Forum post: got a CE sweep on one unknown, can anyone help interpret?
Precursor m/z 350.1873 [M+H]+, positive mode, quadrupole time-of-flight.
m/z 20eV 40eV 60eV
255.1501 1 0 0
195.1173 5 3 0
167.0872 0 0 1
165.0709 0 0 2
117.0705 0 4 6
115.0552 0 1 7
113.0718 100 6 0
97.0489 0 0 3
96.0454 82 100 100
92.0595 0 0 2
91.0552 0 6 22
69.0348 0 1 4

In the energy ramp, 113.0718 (C5H9N2O+) starts as the base peak and 96.0454 (C5H6NO+) ends as it.
Annotated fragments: 113.0718 C5H9N2O+, 96.0454 C5H6NO+, 91.0552 C7H7+
Assigned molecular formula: C21H23N3O2
Structure, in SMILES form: Cc1ocnc1CNC(=O)NC(C)C(c1ccccc1)c1ccccc1
Proposed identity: 1-(1,1-diphenylpropan-2-yl)-3-[(5-methyl-1,3-oxazol-4-yl)methyl]urea
